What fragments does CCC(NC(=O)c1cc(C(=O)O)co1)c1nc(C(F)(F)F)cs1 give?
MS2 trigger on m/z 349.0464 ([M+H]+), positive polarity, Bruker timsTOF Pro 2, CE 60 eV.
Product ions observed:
86.9708 ... 156
92.9974 ... 153
97.0111 ... 53
106.9765 ... 716
120.9925 ... 75
122.0217 ... 83
123.0144 ... 52
127.0015 ... 66
130.0470 ... 68
134.0066 ... 47
139.0031 ... 231
141.0387 ... 54
154.0125 ... 147
165.9937 ... 312
174.0190 ... 1000
194.0252 ... 61
CCS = 174.4
